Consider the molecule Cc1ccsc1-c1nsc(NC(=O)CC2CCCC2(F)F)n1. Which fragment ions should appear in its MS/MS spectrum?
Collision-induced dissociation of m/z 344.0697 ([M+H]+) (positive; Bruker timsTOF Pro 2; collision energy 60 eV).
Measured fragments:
75.0017 [57],
77.0392 [22],
79.0548 [33],
85.0455 [59],
97.0112 [50],
112.0219 [31],
122.0059 [36],
123.0141 [100],
124.0216 [80],
128.9831 [24],
155.9941 [75],
198.0157 [80]
Ion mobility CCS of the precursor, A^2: 176.1
